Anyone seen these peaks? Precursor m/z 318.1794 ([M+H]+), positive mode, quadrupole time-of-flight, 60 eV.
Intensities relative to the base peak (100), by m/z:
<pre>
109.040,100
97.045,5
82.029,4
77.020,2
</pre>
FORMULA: C15H22F3N3O
FRAGMENTS: 109.040 C5H5N2O+, 97.045 C6H6F+
SMILES: c1(C)c(C(=O)N2CC(C)(CC(F)(F)F)C2)cnn1CC(C)C
